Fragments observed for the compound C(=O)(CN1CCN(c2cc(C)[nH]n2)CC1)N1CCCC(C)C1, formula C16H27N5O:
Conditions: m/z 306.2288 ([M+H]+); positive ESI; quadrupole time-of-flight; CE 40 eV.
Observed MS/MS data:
# abundant (over 30%)
164.1062 [C10H14NO+], 179.1297 [C9H15N4+]
# less abundant (5 to 30%)
70.0651 [C4H8N+], 82.0649 [C5H8N+], 98.0715 [C4H8N3+], 124.0872 [C6H10N3+], 136.0873 [C7H10N3+], 148.0867 [C8H10N3+], 149.0825 [C7H9N4+]
# low abundance (up to 5%)
108.0556 [C5H6N3+], 122.0713 [C6H8N3+], 150.1033 [C8H12N3+], 151.0984 [C7H11N4+], 163.0994 [C8H11N4+]
Ion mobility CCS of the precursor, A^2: 180.7
